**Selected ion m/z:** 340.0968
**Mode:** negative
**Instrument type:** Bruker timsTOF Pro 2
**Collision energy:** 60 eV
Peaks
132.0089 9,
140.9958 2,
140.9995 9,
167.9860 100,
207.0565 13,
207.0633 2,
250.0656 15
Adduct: [M-H]-
Candidate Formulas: C11H17F2N3O7 (+1.8 ppm), C16H20ClNO5 (+3.2 ppm), C10H12F5N7O (+5.1 ppm), C8H17F2N9S2 (+7.1 ppm), C12H22ClFN3O3P (-9.0 ppm); 74 CHNOPSFCl formulas within 10 ppm
Formula: C16H20ClNO5
Precursor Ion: C16H19ClNO5-
Fragments: 250.0656 C13H13ClNO2-, 167.9860 C7H3ClNO2-, 132.0089 C7H2NO2-
Name: 2-[2-chloro-4-(1-methoxycyclohexaneamido)phenoxy]acetic acid
Smiles: COC1(C(=O)Nc2ccc(OCC(=O)O)c(Cl)c2)CCCCC1
